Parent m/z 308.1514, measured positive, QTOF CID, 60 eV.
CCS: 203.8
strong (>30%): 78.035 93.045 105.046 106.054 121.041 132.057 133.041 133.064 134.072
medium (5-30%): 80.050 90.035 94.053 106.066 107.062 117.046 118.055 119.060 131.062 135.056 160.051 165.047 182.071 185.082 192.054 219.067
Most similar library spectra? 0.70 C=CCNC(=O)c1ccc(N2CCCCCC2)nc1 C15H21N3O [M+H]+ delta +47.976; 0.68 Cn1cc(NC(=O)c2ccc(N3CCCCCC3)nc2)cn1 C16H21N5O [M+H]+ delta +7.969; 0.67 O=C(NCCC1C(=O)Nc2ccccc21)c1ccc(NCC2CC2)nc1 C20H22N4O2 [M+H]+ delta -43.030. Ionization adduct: [M+H]+. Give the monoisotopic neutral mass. 307.1433. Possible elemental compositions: C17H17N5O (+2.6 ppm), C13H25NO5S (-4.0 ppm), C17H25NS2 (+4.2 ppm), C11H19F2N5O3 (-4.8 ppm), C14H23F2NO2S (+7.7 ppm); 24 CHNOPSFCl formulas within 10 ppm. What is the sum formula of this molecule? C17H17N5O. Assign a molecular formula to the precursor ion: C17H18N5O+. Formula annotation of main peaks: 134.072 C7H8N3+; 133.041 C7H5N2O+; 132.057 C7H6N3+; 121.041 C6H5N2O+; 106.054 C6H6N2+; 105.046 C6H5N2+; 93.045 C5H5N2+; 78.035 C5H4N+. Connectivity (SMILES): O=C(Nc1ccc2nc[nH]c2c1)c1ccc(NCC2CC2)nc1.
